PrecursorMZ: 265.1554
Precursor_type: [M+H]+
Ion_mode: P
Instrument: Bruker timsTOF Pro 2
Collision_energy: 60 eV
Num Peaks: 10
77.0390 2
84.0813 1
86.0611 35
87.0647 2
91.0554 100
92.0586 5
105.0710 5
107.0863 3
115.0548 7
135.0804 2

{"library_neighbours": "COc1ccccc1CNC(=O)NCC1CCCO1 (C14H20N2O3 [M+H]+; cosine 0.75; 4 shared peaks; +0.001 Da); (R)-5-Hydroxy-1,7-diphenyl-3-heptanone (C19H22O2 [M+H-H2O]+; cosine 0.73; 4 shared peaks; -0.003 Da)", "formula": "C14H20N2O3", "fragments": "115.0548 C9H7+; 91.0554 C7H7+; 86.0611 C4H8NO+", "rdbe": "6", "smiles": "Cc1ccc(OC(C)C(=O)NCCCC(N)=O)cc1"}
